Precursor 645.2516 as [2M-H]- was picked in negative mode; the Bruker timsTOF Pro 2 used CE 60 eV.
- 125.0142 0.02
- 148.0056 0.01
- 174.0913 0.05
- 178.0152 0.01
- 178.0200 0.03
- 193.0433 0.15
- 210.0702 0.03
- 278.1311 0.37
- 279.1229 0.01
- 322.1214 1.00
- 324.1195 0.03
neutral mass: 323.1288
formula: C17H22ClNO3
fragments: 322.1214 C17H21ClNO3-; 278.1311 C16H21ClNO-; 193.0433 C11H10ClO-
groups: carboxylic acid; amide; benzene ring; piperidine; aryl chloride
smiles: CC(C)(Cc1cccc(Cl)c1)C(=O)N1CCC(C(=O)O)CC1
